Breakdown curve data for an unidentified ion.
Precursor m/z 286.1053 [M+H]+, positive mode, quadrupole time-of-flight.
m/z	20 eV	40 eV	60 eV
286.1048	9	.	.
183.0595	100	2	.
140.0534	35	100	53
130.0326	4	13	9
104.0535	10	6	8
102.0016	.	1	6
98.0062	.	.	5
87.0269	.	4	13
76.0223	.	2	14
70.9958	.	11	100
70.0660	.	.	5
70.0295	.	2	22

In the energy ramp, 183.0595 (C8H11N2OS+) starts as the base peak and 70.9958 (C3H3S+) ends as it.
FRAGMENTS	183.0595 C8H11N2OS+, 140.0534 C7H10NS+, 130.0326 C5H8NOS+, 87.0269 C4H7S+, 76.0223 C2H6NS+, 70.9958 C3H3S+, 70.0295 C3H4NO+
FORMULA	C12H19N3OS2
SMILES	CC(C)c1nc(CNC(=O)N2CCSCC2)cs1
